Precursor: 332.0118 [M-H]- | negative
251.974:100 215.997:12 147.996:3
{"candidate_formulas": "C18H8NO4P (-0.1 ppm), C14H9Cl2N5O (+2.0 ppm), C11H5FN7O3P (+4.6 ppm), C10HF2N9O3 (+6.1 ppm); 91 CHNOPSFCl formulas within 10 ppm", "formula": "C14H9Cl2N5O", "smiles": "O=C(Nc1cc(-c2cc(Cl)cc(Cl)c2)[nH]n1)c1ccncn1", "instrument": "Bruker timsTOF Pro 2", "collision_energy": "40 eV", "ccs": "176.5"}
